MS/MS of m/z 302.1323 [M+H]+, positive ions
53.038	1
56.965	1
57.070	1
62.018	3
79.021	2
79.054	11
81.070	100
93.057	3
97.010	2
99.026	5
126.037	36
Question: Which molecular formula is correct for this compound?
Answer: C16H19N3OS
Question: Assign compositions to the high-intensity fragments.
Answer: 126.037 C6H8NS+; 81.070 C6H9+; 79.054 C6H7+
Question: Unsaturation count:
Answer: 9
Question: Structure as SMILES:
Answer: O=C(NCC(c1ccsc1)n1cccn1)C1CC=CCC1
Question: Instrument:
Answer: Orbitrap ID-X
Question: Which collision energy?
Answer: NCE 60%
